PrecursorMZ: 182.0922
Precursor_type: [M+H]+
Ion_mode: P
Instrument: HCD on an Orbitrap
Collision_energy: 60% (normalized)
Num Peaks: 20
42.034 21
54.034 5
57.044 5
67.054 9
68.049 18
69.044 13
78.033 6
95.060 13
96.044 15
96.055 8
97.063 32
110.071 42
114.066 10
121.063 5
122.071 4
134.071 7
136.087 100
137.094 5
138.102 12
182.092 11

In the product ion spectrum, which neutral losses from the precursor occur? CO2 (carbon dioxide) to 138.102; CH2O2 (formic acid (or H2O + CO)) to 136.087. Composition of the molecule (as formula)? C8H11N3O2. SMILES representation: Cc1nc2n(n1)CC(C(=O)O)CC2.
